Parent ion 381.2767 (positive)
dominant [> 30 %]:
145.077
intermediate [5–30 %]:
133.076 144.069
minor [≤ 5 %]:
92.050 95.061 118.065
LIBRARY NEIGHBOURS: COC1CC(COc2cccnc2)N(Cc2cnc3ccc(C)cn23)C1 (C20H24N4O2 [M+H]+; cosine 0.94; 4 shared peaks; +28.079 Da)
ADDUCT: [M+H]+
NEUTRAL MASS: 380.2688
FORMULA: C22H32N6
RDBE: 10
GROUPS: tertiary amine, pyridine, piperidine, imidazole, pyrazole
SMILES: CCN1CCCC(CN(C)Cc2cnc3c(C)cccn23)C1c1cnn(C)c1
INSTRUMENT: Bruker timsTOF Pro 2
COLLISION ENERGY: 60 eV
CCS: 187.6
